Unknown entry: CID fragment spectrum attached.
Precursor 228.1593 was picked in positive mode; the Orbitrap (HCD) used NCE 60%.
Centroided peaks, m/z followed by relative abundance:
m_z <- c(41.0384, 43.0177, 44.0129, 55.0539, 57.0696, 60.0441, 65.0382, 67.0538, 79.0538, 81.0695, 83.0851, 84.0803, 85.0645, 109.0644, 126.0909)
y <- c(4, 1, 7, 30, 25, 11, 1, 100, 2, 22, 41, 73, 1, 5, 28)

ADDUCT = [M+H]+
NEUTRAL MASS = 227.1521
FORMULA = C12H21NO3
SMILES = CC(C)(C)NC(=O)CC1(C(=O)O)CCCC1
